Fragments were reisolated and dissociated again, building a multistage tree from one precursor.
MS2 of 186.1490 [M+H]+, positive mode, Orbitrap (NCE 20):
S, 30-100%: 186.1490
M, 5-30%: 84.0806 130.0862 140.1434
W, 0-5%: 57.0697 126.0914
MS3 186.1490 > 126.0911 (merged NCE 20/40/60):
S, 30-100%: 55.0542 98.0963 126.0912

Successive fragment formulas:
C10H20NO2+ -(C3H8O)-> C7H12NO+
{"formula": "C10H19NO2", "smiles": "CC(C)CN1CCCCC1C(=O)O"}
